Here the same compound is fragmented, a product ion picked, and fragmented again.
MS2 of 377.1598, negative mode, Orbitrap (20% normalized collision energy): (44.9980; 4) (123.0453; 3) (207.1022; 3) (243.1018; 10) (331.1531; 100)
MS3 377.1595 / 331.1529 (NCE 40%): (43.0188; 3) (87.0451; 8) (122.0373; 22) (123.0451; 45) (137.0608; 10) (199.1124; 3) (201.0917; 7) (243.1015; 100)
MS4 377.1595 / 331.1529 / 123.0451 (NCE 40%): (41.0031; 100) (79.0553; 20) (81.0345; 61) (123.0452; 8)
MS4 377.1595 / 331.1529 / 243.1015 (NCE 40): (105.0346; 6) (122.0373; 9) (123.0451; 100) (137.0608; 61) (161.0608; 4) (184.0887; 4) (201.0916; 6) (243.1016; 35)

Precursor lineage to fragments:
C20H25O7-, minus CH2O2 gives C19H23O5-, minus C12H16O3 gives C7H7O2-
C20H25O7-, minus CH2O2 gives C19H23O5-, minus C4H8O2 gives C15H15O3-
Adduct	[M+HCOO]-
Formula	C19H24O5
Smiles	Cc1cc(O)cc(Oc2cc(C)c(CC(O)C(C)(C)O)c(O)c2)c1
